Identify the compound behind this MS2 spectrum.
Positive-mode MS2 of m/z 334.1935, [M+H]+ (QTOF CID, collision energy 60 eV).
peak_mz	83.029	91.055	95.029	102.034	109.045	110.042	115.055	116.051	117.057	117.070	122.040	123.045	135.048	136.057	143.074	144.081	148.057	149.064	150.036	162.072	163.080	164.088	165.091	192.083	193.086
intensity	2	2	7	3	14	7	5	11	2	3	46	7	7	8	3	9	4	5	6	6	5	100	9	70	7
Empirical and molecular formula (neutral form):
C18H24FN3O2
Canonical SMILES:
CC1(C)NC(=O)CCC1NC(=O)c1ccc(N2CCCC2)c(F)c1
